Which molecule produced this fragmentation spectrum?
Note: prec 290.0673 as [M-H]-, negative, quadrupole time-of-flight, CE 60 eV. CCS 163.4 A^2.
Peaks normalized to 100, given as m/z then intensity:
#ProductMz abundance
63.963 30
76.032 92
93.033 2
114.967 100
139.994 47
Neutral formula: C12H15F2NO3S. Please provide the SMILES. CC(C)(C)NC(=O)c1ccc(S(=O)(=O)C(F)F)cc1. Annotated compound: N-tert-butyl-4-difluoromethanesulfonylbenzamide.
